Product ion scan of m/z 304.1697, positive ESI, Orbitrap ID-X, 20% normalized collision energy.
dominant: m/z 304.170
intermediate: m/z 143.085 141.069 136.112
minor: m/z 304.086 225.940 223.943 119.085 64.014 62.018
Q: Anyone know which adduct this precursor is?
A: [M+H]+
Q: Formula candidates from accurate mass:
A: C21H21NO (+0.4 ppm), C13H22F5NO (+0.9 ppm), C8H20F3N7O2 (-2.1 ppm), C18H22FNO2 (-3.4 ppm), C9H24F2N5O2P (-3.8 ppm); 10 CHNOPSFCl formulas within 5 ppm
Q: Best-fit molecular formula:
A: C21H21NO
Q: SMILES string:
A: Cc1cc(C)cc(C)c1NC(=O)Cc1cccc2ccccc12
